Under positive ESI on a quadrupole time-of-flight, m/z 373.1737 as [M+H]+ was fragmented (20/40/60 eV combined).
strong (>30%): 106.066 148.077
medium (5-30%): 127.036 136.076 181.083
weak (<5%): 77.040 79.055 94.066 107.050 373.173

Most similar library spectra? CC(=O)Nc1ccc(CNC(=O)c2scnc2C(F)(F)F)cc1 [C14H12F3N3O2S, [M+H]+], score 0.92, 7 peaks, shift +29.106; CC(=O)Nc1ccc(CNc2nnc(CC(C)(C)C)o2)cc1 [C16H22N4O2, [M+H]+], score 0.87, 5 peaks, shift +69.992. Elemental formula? C21H22F2N2O2. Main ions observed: 181.083 C11H11F2+, 127.036 C7H5F2+. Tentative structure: CC(=O)Nc1ccc(CNC(=O)C2(c3cc(F)cc(F)c3)CCCC2)cc1.
